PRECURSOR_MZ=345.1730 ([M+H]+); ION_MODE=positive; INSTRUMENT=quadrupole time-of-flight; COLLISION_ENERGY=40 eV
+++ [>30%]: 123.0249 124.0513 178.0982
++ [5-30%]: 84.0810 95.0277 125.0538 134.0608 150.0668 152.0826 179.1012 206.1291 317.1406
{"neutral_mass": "344.1649", "fragments": "317.1406 C16H18FN4O2+; 206.1291 C11H16N3O+; 123.0249 C7H4FO+; 95.0277 C6H4F+; 84.0810 C5H10N+", "formula": "C18H21FN4O2", "rdbe": "10", "name": "N-[1-(6-ethoxypyrimidin-4-yl)piperidin-4-yl]-2-fluorobenzamide", "smiles": "CCOc1cc(N2CCC(NC(=O)c3ccccc3F)CC2)ncn1"}
